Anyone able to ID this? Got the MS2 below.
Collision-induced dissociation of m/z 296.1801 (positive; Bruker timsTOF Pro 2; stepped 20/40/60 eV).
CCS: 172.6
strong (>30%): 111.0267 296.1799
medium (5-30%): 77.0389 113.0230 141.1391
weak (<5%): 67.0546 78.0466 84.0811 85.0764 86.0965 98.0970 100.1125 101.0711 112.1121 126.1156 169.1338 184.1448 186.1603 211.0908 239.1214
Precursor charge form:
[M+H]+
Chemical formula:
C15H25N3OS
Predicted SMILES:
C1(C)(C)CN(CC(=O)NCc2ccc(C)s2)CCN1C
